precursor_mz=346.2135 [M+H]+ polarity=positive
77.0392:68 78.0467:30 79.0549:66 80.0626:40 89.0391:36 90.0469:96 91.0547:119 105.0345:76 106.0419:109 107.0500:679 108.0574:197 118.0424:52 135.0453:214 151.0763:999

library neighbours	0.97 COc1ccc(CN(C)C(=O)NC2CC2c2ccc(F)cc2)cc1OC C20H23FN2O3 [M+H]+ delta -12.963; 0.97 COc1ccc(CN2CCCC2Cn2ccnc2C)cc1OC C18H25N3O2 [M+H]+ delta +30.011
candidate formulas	C17H32NO4P (-1.9 ppm), C19H27N3O3 (+2.8 ppm), C16H31N3O3S (-6.9 ppm), C16H28F5NO (-8.3 ppm), C17H26F3N3O (+9.9 ppm); 27 CHNOPSFCl formulas within 10 ppm
formula	C19H27N3O3
fragments	151.0763 C9H11O2+, 135.0453 C8H7O2+, 107.0500 C7H7O+, 91.0547 C7H7+, 90.0469 C7H6+
smiles	CCc1nnc(C2CCCN(Cc3ccc(OC)c(OC)c3)C2C)o1
instrument	Bruker timsTOF Pro 2
collision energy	60 eV
ccs	187.7
